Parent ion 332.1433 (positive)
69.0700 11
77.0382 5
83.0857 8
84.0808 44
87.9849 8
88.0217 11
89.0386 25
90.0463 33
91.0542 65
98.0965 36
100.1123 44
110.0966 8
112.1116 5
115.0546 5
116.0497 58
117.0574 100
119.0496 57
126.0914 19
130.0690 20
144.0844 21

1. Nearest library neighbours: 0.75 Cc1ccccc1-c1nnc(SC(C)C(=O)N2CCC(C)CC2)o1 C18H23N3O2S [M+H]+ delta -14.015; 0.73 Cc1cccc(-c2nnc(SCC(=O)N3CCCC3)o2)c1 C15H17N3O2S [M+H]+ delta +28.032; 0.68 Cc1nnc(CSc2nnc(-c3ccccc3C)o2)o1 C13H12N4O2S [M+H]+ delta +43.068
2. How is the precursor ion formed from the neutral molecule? [M+H]+
3. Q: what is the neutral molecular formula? C17H21N3O2S
4. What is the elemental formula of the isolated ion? C17H22N3O2S+
5. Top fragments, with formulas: 100.1123 C6H14N+, 91.0542 C7H7+, 84.0808 C5H10N+
6. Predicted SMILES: Cc1ccccc1-c1nnc(SCC(=O)N2CCC(C)CC2)o1
7. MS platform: Bruker timsTOF Pro 2
8. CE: 60 eV
9. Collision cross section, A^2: 182.2
